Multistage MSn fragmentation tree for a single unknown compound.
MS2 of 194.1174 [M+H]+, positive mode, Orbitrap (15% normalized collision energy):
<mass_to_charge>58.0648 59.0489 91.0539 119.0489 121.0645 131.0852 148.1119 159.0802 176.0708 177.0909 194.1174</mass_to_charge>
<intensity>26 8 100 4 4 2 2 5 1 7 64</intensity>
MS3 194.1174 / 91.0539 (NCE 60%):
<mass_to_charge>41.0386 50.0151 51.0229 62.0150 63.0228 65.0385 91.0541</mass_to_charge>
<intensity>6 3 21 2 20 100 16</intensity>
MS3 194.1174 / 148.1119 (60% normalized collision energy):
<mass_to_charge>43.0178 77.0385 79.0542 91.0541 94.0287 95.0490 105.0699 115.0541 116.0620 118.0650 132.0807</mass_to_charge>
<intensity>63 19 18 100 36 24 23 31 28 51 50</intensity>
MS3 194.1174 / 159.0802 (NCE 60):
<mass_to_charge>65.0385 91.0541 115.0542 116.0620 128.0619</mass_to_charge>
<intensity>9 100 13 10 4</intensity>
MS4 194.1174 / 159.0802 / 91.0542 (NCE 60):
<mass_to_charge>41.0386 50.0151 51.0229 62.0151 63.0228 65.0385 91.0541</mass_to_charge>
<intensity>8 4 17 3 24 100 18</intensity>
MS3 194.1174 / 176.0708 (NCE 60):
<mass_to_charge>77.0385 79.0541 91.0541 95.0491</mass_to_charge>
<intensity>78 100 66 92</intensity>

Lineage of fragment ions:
C11H16NO2+, minus C4H9NO2 gives C7H7+
C11H16NO2+, minus CH2O2 gives C10H14N+
C11H16NO2+, minus H5NO gives C11H11O+, minus C4H4O gives C7H7+
C11H16NO2+, minus CH6 gives C10H10NO2+
Elemental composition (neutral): C11H15NO2
Structure, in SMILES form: c1cccc(C(N)C(C)(C)C(=O)O)c1
Q: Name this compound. 3-amino-2,2-dimethyl-3-phenylpropanoic acid
